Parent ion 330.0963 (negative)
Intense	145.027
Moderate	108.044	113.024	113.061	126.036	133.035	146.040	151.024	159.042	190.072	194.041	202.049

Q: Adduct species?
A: [M-H]-
Q: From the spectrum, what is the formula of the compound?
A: C15H16F3NO4
Q: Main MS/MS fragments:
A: 159.042 C8H6F3-, 151.024 C8H3F2N-, 145.027 C7H4F3-
Q: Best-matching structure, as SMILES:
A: O=C(O)CN(Cc1ccc(C(F)(F)F)cc1)C(=O)C1CCCO1
Q: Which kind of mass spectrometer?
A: Bruker timsTOF Pro 2
Q: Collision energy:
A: 60 eV
Q: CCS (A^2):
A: 176.8
